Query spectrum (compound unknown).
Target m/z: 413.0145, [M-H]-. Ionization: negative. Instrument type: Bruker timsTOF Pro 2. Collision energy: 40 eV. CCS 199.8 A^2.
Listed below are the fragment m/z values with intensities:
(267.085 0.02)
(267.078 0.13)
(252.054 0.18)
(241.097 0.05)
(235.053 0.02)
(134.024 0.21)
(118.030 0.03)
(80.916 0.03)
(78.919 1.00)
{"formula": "C19H15BrN2O4", "groups": "amide; methoxy; benzene ring; furan; aryl bromide", "name": "5-bromo-N-{4-[(2-methoxyphenyl)carbamoyl]phenyl}furan-2-carboxamide", "smiles": "COc1ccccc1NC(=O)c1ccc(NC(=O)c2ccc(Br)o2)cc1"}
